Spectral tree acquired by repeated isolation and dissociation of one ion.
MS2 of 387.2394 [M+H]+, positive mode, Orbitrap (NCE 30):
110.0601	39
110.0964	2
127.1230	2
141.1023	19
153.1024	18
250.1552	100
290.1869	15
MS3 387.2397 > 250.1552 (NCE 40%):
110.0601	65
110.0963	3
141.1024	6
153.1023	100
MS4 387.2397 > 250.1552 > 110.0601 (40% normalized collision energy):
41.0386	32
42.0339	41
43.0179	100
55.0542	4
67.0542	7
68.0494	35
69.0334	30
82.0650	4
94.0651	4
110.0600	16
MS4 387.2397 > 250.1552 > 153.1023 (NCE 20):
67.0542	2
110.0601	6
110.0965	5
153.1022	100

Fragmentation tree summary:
C21H31N4O3+ -(C8H11NO)-> C13H20N3O2+ -(C7H12N2O)-> C6H8NO+
C21H31N4O3+ -(C8H11NO)-> C13H20N3O2+ -(C5H7NO)-> C8H13N2O+
{"formula": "C21H30N4O3", "smiles": "Cc1nc(CN2CCC(CNC(=O)NCc3cccc(CO)c3)CC2)oc1C"}
